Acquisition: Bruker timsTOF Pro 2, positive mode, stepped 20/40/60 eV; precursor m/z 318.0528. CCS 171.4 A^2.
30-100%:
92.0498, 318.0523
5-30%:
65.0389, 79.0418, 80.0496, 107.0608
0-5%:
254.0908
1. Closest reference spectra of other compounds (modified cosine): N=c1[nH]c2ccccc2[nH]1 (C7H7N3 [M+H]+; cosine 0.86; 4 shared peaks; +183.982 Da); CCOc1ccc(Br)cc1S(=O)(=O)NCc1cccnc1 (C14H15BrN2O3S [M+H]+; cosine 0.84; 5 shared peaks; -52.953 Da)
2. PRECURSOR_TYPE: [M+H]+
3. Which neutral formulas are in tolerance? C12H10F3N3O2S (+3.0 ppm), C17H7N3O4 (+5.9 ppm), C7H17ClN5O3PS (-7.3 ppm), C12H16NO5PS (-10.0 ppm); 75 CHNOPSFCl formulas within 10 ppm
4. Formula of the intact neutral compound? C12H10F3N3O2S
5. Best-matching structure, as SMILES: O=S(=O)(NCc1cccnc1)c1ccc(C(F)(F)F)cn1
